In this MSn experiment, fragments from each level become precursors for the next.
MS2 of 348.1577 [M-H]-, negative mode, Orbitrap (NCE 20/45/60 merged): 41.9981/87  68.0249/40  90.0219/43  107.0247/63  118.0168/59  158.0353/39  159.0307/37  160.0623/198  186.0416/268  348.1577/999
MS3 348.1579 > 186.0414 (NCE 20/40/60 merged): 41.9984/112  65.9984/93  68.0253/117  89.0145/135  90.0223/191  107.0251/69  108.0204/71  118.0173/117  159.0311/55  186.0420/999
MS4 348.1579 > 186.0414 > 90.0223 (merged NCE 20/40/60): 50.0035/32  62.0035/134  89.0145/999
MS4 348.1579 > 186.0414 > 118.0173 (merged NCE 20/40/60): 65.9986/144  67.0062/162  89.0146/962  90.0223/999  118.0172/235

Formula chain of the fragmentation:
C18H18N7O- -(C10H14N2)-> C8H4N5O- -(C3H2N3O)-> C5H2N2-
C18H18N7O- -(C10H14N2)-> C8H4N5O- -(C2H2N3)-> C6H2N2O-
FORMULA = C18H19N7O
NAME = 4-(pyridin-3-yl)-N-[6-(2H-1,2,3-triazol-2-yl)pyridin-3-yl]piperidine-1-carboxamide
SMILES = O=C(Nc1ccc(-n2nccn2)nc1)N1CCC(c2cccnc2)CC1
